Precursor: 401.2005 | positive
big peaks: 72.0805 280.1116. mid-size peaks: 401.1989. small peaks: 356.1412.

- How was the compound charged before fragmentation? [M+H]+
- What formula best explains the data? C21H28N4O2S
- Formula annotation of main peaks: 280.1116 C13H18N3O2S+, 72.0805 C4H10N+
- What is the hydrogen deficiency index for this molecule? 10
- Predicted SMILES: n1c(SCC(=O)Nc2cccc(C)c2C)c2c(n(CCN(C)C)c1=O)CCC2
- Instrument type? Orbitrap ID-X
- CE: NCE 20
